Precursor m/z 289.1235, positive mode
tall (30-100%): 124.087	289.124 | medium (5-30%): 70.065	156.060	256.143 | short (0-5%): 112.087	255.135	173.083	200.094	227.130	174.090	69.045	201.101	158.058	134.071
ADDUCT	[M+H]+
FORMULA	C13H16N6S
GROUPS	nitrile, thioether
SMILES	CCc1nnc(CSc2nnc(C)c(C)c2C#N)n1C
INSTRUMENT	Bruker timsTOF Pro 2
COLLISION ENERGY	stepped 20/40/60 eV
CCS	168.6
